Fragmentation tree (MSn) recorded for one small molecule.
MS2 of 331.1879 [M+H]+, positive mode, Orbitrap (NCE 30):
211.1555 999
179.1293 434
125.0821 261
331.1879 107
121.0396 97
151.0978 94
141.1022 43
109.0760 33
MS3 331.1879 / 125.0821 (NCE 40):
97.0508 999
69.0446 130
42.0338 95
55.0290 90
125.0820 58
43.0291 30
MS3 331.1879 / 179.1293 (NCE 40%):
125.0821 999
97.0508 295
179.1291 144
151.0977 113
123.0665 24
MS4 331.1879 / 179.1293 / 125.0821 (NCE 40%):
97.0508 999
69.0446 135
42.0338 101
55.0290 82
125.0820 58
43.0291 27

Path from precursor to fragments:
C16H23N6O2+, minus C11H14N2O2 gives C5H9N4+
C16H23N6O2+, minus C7H8N2O2 gives C9H15N4+, minus C4H6 gives C5H9N4+
{"formula": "C16H22N6O2", "smiles": "C1CN(c2nnc(C(=O)Nc3ccccn3)n2CC)CCC1OC"}
